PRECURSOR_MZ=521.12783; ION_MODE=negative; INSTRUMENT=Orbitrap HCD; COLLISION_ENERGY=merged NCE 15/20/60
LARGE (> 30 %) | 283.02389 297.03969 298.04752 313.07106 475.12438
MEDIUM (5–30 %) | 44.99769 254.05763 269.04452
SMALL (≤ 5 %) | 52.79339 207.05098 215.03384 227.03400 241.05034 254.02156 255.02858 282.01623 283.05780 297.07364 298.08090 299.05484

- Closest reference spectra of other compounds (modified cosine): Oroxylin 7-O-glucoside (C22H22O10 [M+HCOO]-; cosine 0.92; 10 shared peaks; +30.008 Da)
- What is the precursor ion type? [M+HCOO]-
- What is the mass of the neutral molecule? 476.1319
- Neutral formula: C23H24O11
- Peak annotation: 475.12438 C23H23O11-, 298.04752 C16H10O6-, 297.03969 C16H9O6-
- Neutral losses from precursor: CH2O2 (formic acid from the adduct) to 475.12438
- Functional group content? phenol; alcohol; methoxy; glycoside; benzene ring
- Give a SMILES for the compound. COc1ccc(-c2cc(=O)c3c(O)c(OC)c(OC4OC(CO)C(O)C(O)C4O)cc3o2)cc1
- Identify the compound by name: linaroside
- Known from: Linaria sessilis, Linaria kokanica and others
